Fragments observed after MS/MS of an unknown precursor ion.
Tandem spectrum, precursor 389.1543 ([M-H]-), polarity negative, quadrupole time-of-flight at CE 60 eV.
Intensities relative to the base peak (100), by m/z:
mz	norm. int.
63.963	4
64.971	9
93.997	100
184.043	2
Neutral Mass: 390.1613
Precursor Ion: C20H25N2O4S-
Fragments: 93.997 CH4NO2S-; 64.971 HO2S-; 63.963 O2S-
Formula: C20H26N2O4S
Rdbe: 9
Groups: amide, sulfonamide, benzene ring
Smiles: CCCOc1ccc(CNC(=O)c2cc(S(=O)(=O)NC)ccc2C)c(C)c1
